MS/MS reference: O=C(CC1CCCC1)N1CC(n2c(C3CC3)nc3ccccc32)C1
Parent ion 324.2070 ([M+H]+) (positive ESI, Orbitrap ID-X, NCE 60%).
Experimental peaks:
data <- data.frame(mz = c(56.049, 83.085, 55.054, 159.092, 131.060, 185.107, 111.080, 169.076),
  intensity = c(100, 53, 24, 22, 10, 7, 3, 3))
